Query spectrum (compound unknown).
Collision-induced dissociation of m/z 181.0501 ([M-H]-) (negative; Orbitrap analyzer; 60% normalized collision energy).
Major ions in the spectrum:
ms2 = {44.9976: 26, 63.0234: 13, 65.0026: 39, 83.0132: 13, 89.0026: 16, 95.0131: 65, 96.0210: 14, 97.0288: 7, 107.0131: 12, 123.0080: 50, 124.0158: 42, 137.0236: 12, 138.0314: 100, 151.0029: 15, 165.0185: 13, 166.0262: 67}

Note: [M-H]- assumed; M = 181.0501 + 1.0073 = 182.0574 Da.
Considering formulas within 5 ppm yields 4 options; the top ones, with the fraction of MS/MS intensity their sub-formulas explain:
C7H12F2OS -1.7 ppm, 59%
C4H11ClN4O2 +1.8 ppm, 27%
C9H10O4 -2.9 ppm, 100%
m/z 95.0131 is explained by C9H10O4 as C5H3O2-; no subformula of C7H12F2OS matches it.
We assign C9H10O4, which fits the MS/MS peaks best (-2.9 ppm; RDBE = 5).
Main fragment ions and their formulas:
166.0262 C8H6O4-, loss of a methyl radical (CH3)
138.0314 C7H6O3-, loss of C2H3O
124.0158 C6H4O3-, loss of C3H5O
123.0080 C6H3O3-, loss of C3H6O
95.0131 C5H3O2-, loss of C4H6O2
Q: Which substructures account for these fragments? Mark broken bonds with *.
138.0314 *c1c(O)cc(O)cc1OC
124.0158 *Oc1cc(O)cc(O)c1*
123.0080 *Oc1cc(O)cc(O)c1*
Class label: Organic oxygen compounds / Organooxygen compounds
List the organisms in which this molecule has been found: Tanacetum densum, Artemisia oliveriana and 1 more
So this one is 1-(2,4-Dihydroxy-6-methoxyphenyl)ethan-1-one, C9H10O4, with SMILES COc1cc(O)cc(O)c1C(C)=O.
